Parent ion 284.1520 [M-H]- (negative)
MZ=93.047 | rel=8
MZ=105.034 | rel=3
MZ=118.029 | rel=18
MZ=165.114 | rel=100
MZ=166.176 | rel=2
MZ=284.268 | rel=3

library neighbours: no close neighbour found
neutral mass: 285.1590
formula: C15H19N5O
fragments: 165.114 C8H13N4-, 118.029 C7H4NO-, 105.034 C7H5O-, 93.047 C5H5N2-
rdbe: 9
smiles: C(=O)(Cc1cccnc1)N1CCN(C)C(c2ncc[nH]2)C1
name: 1-[3-(1H-imidazol-2-yl)-4-methylpiperazin-1-yl]-2-(pyridin-3-yl)ethan-1-one
instrument: Bruker timsTOF Pro 2
collision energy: 20/40/60 eV combined
ccs: 167.0
